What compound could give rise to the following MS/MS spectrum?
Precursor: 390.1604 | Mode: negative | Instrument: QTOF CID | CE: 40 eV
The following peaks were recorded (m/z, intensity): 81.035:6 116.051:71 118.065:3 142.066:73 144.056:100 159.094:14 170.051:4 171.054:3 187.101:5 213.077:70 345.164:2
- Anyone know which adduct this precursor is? [M+HCOO]-
- Product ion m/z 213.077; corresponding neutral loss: C7H15NO2S
- Composition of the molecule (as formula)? C17H23N5OS
- What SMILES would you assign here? CSC1(CNC(=O)NC(C)c2ccc(-n3ccnn3)cc2)CCC1
